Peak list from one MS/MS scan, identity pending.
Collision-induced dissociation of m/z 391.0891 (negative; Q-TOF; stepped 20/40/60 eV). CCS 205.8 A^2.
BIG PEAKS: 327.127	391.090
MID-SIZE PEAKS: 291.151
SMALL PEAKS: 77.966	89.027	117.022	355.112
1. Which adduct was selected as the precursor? [M-H]-
2. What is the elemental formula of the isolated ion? C19H20ClN2O3S-
3. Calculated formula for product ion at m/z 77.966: NO2S-
4. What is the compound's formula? C19H21ClN2O3S
5. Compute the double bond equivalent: 10
6. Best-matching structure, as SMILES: Cc1ccccc1C1CCN(C(=O)c2ccc(S(N)(=O)=O)c(Cl)c2)CC1
7. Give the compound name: 2-chloro-4-[4-(2-methylphenyl)piperidine-1-carbonyl]benzene-1-sulfonamide
